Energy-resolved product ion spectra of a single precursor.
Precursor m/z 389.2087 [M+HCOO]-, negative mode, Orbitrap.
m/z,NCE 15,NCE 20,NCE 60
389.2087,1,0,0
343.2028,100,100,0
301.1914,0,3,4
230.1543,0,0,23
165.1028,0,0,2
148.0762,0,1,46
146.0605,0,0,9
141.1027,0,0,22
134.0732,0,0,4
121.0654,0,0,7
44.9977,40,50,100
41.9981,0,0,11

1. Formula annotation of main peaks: 343.2028 C20H27N2O3-; 230.1543 C15H20NO-; 148.0762 C9H10NO-; 141.1027 C7H13N2O-; 41.9981 CNO-
2. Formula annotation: C20H28N2O3
3. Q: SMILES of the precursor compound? CCc1cccc2c1OCCC2NC(=O)C1(NC(C)=O)CCCCC1
